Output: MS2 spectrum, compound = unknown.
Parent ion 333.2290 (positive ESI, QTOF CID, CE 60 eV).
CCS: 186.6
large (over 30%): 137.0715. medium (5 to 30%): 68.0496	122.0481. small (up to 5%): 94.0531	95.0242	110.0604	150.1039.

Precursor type [M+H]+; M(neutral) = 333.2290 - 1.0073 = 332.2217 Da.
formula_candidates=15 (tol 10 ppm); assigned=C18H28N4O2; error=+1.5 ppm; rdbe=7
Identify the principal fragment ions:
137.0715 C7H9N2O+, loss of C11H20N2O
122.0481 C6H6N2O+, loss of C12H23N2O
68.0496 C4H6N+, loss of C14H23N3O2
Formula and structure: C18H28N4O2; CC(C)c1cc(C(=O)N(C)Cc2c(C)noc2C)nn1C(C)(C)C
